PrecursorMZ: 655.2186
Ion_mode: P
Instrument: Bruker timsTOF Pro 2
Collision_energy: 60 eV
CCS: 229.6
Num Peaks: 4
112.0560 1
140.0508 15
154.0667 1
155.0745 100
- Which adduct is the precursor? [2M+H]+
- From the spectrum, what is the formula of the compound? C14H18FN3O3S
- Product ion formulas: 140.0508 C7H7FNO+
- Propose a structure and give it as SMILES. COc1cc(F)ccc1N(C)S(=O)(=O)c1cn(C(C)C)cn1
- Proper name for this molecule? N-(4-fluoro-2-methoxyphenyl)-N-methyl-1-(propan-2-yl)-1H-imidazole-4-sulfonamide
